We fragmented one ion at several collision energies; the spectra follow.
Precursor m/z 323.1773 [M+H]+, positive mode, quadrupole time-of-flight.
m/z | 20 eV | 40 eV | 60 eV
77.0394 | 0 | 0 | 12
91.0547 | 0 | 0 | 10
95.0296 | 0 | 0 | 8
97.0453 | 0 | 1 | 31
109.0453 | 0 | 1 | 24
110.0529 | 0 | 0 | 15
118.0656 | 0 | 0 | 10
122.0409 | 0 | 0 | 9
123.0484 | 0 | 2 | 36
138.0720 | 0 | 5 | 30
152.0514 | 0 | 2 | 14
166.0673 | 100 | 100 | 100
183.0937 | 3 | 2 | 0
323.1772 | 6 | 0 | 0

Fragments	166.0673 C9H9FNO+; 152.0514 C8H7FNO+; 138.0720 C8H9FN+; 123.0484 C7H6FN+; 118.0656 C8H8N+; 109.0453 C7H6F+; 97.0453 C6H6F+; 91.0547 C7H7+
Formula	C17H23FN2O3
Smiles	CN(C)c1ccc(C(=O)NC2(CC(=O)O)CCCCC2)c(F)c1
